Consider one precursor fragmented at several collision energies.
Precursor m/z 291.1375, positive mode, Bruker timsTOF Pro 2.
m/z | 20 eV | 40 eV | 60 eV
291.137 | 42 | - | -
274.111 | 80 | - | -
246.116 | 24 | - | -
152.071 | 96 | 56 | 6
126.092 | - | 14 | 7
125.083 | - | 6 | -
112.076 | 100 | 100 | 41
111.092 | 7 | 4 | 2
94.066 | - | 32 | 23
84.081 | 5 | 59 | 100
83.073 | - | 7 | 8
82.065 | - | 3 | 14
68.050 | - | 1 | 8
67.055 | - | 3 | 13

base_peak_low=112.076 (C6H10NO+); base_peak_high=84.081 (C5H10N+)
ADDUCT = [M+H]+
FRAGMENTS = 274.111 C12H20NO4S+, 246.116 C11H20NO3S+, 152.071 C8H10NO2+, 126.092 C7H12NO+, 112.076 C6H10NO+, 94.066 C6H8N+, 84.081 C5H10N+, 82.065 C5H8N+
FORMULA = C12H22N2O4S
SMILES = CC(C)CS(=O)(=O)CC(=O)N1CCCC(C(N)=O)C1
